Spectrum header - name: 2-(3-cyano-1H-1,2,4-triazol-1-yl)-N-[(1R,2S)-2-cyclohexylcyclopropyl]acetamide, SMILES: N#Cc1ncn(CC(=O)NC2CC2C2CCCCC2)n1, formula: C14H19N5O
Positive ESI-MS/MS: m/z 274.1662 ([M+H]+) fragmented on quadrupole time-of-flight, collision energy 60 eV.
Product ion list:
peak_mz = 67.054 I = 14 ion = C5H7+, peak_mz = 77.039 I = 100 ion = C6H5+, peak_mz = 79.055 I = 24 ion = C6H7+, peak_mz = 79.060 I = 11, peak_mz = 81.070 I = 68 ion = C6H9+, peak_mz = 91.055 I = 70 ion = C7H7+, peak_mz = 93.069 I = 43 ion = C7H9+, peak_mz = 95.086 I = 37 ion = C7H11+
Collision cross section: 180.2
